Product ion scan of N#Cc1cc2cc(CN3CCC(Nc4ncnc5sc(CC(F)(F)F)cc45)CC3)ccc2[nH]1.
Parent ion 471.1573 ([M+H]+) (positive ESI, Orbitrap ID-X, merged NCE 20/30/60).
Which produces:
HIGH, 30-100%:
155.0604 [C10H7N2+]
MID, 5-30%:
84.0807 [C5H10N+],234.0311 [C8H7F3N3S+],317.1045 [C13H16F3N4S+],471.1571 [C23H22F3N6S+]
LOW, 0-5%:
56.0495 [C3H6N+],238.1342 [C15H16N3+]
